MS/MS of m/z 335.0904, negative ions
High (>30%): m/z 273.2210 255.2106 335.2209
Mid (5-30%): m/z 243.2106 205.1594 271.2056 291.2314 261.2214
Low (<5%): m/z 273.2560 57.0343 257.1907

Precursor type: [M+Cl]-
Neutral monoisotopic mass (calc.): 300.1209
Based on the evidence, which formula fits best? C14H20O7
Is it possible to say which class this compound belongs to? Carbohydrates and carbohydrate conjugates
Biosynthetic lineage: Shikimates and Phenylpropanoids > Phenylethanoids (C6-C2)
Annotated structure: OCC1OC(OCCc2ccc(O)cc2)C(O)C(O)C1O
Known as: Salidroside
Taxa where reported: Rhodiola rosea, Rhodiola sachalinensis, Rhodiola quadrifida, Rhodiola crenulata and 49 more
MS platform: Orbitrap ID-X
Energy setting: NCE 30%
